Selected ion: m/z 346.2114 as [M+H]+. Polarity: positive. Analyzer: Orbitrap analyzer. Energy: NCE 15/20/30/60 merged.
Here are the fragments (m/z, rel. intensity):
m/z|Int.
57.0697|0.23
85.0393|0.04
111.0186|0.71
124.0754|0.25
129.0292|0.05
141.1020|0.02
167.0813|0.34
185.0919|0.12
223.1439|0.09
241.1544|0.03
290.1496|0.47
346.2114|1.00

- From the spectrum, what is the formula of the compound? C19H27N3O3
- Which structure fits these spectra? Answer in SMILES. COc1cccc(NC(=O)c2cn(CC(C)C)nc2OCC(C)C)c1
